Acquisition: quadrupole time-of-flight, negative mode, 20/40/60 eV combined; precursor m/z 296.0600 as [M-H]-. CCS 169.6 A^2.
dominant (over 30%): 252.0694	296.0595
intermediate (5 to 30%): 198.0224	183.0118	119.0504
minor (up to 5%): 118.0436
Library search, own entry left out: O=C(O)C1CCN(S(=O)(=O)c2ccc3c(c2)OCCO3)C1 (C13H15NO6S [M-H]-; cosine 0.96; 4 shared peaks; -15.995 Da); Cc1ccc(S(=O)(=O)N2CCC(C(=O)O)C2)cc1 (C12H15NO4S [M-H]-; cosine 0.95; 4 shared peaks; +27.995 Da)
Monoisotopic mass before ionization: 297.0671
Which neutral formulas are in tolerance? C13H15NO5S (+0.6 ppm), C11H17F2NO2S2 (+1.3 ppm), C15H12N3O2P (+1.9 ppm), C14H16FNOS2 (+5.2 ppm); 46 CHNOPSFCl formulas within 10 ppm
Composition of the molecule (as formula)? C13H15NO5S
Molecule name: 1-(2,3-dihydro-1-benzofuran-5-sulfonyl)pyrrolidine-3-carboxylic acid
Suggested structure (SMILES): c1c(S(=O)(=O)N2CCC(C(=O)O)C2)ccc2c1CCO2
